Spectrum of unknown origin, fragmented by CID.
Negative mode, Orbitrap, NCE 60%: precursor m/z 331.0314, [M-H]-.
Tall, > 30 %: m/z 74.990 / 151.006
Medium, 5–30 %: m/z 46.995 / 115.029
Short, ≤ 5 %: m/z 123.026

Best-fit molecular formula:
C16H13ClN2O2S
Structure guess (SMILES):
N1(C(=O)c2ccccc2)CC(O)N(c2ccc(Cl)cc2)C1=S
Which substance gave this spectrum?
1-benzoyl-3-(4-chlorophenyl)-4-hydroxy-2-imidazolidinethione
